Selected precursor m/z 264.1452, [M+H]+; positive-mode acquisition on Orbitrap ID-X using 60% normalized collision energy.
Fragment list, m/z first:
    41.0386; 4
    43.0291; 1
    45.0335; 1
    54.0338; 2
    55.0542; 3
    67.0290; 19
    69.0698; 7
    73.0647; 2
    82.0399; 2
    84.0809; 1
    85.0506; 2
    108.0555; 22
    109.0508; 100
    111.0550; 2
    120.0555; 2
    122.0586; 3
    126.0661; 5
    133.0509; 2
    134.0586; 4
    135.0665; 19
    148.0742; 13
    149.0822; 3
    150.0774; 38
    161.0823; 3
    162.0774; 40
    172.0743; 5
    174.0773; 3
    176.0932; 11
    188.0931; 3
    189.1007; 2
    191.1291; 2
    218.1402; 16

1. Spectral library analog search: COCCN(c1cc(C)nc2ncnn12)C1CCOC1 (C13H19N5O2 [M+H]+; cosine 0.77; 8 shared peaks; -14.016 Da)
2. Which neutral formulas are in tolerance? C12H25NOS2 (+0.6 ppm), C12H17N5O2 (-1.1 ppm), C7H17F4N5O (+3.8 ppm), C11H21NO6 (+3.9 ppm); 5 CHNOPSFCl formulas within 5 ppm
3. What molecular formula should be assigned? C12H17N5O2
4. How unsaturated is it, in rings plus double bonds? 7
5. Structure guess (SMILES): c1(C)cc(NC(CCCC)C(=O)O)n2ncnc2n1
